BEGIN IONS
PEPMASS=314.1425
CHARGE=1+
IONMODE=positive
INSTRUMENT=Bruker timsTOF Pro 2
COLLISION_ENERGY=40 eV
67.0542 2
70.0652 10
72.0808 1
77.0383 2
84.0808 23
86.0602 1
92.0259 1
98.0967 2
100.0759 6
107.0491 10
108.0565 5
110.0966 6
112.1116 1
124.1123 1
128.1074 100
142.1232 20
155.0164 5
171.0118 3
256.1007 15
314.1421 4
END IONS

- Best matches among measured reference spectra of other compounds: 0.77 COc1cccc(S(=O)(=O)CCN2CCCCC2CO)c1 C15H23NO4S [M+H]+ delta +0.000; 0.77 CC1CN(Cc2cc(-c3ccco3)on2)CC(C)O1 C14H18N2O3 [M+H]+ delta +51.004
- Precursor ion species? [M+H]+
- Candidate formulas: C14H21FN3O2P (-1.0 ppm), C15H23NO4S (+1.4 ppm), C16H24FNS2 (+5.8 ppm), C8H20FN7O3S (+6.3 ppm); 33 CHNOPSFCl formulas within 10 ppm
- Formula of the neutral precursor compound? C15H23NO4S
- Give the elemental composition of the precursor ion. C15H24NO4S+
- How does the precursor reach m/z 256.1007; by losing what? C3H6O
- Suggested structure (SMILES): COc1cccc(S(=O)(=O)CCN2CC(C)OCC2C)c1
